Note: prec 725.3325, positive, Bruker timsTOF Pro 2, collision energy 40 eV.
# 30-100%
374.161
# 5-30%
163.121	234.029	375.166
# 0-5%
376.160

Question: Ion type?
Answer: [2M+Na]+
Question: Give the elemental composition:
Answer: C18H26ClN3O2
Question: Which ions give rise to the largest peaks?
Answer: 163.121 C8H16N2Na+
Question: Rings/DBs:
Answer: 7
Question: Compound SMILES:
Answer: COC(CNC(=O)N1CCC2CCC(C1)N2C)c1ccc(Cl)cc1
